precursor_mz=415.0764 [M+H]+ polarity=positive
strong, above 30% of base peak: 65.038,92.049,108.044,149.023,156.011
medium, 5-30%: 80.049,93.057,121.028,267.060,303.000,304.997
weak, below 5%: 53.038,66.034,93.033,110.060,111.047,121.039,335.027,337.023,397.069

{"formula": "C20H15FN2O5S", "smiles": "O=C(O)c1ccccc1C(=O)Nc1ccc(S(=O)(=O)Nc2ccc(F)cc2)cc1", "instrument": "Orbitrap ID-X, MSn scans merged into one pseudo-MS2", "collision_energy": "stepped or merged NCE 15/20/40/60"}
